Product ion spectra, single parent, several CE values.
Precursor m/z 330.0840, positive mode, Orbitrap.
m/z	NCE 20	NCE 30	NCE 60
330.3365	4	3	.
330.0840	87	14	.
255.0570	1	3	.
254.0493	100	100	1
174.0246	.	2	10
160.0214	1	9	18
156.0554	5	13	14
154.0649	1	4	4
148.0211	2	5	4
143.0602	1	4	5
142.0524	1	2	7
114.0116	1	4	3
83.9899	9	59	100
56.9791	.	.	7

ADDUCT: [M+H]+
FRAGMENTS: 254.0493 C12H8N5S+
FORMULA: C15H15N5S2
SMILES: CCCSCc1nnc2sc(-c3cc4ccccc4[nH]3)nn12
